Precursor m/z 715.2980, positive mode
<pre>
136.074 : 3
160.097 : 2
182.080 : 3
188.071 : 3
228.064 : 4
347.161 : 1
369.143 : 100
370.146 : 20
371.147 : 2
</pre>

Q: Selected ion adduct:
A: [2M+Na]+
Q: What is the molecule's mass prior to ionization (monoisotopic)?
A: 346.1529
Q: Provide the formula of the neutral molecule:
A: C18H22N2O5
Q: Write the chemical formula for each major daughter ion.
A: 369.143 C18H22N2NaO5+; 228.064 C11H11NNaO3+; 188.071 C11H10NO2+; 182.080 C7H13NNaO3+; 136.074 C6H11NNaO+
Q: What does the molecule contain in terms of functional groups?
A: carboxylic acid, amide, lactam, methoxy, benzene ring, pyrrolidine
Q: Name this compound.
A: 2-(methoxymethyl)-1-[2-(2-oxo-1,2,3,4-tetrahydroquinolin-1-yl)acetyl]pyrrolidine-2-carboxylic acid
Q: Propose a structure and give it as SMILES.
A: COCC1(C(=O)O)CCCN1C(=O)CN1C(=O)CCc2ccccc21
Q: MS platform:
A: Bruker timsTOF Pro 2
Q: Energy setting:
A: 40 eV
Q: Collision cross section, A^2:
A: 253.5
